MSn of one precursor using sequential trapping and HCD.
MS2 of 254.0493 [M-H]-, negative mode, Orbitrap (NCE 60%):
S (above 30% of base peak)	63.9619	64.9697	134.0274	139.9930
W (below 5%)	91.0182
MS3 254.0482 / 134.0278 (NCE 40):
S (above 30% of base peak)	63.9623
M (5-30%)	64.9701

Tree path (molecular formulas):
C11H12NO4S-, minus C7H4O2 gives C4H8NO2S-
formula: C11H13NO4S
smiles: O=C(O)c1ccc(S(=O)(=O)N2CCCC2)cc1
